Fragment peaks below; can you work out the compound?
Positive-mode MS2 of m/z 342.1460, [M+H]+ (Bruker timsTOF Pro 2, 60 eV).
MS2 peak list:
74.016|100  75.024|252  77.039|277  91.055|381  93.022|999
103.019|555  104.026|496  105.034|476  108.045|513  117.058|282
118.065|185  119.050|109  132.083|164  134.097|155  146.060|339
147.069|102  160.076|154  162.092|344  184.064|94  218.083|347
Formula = C18H19N3O4
Groups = amide; methoxy; benzene ring; pyridine; morpholine
Smiles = c1(NC(=O)c2ccc(C(=O)N3CCOCC3)cc2)cccc(OC)n1
Name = N-(6-methoxypyridin-2-yl)-4-(morpholine-4-carbonyl)benzamide
